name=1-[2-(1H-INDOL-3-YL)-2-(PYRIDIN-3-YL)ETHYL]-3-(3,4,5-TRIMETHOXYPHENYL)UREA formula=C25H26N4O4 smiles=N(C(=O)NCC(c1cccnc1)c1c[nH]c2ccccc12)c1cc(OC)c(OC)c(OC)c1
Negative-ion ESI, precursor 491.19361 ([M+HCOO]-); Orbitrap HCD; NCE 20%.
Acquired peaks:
# m/z | Rel. Int. %
41.99800 | 3
219.09179 | 100
225.08702 | 3
236.11842 | 24
262.09755 | 6
445.18776 | 31
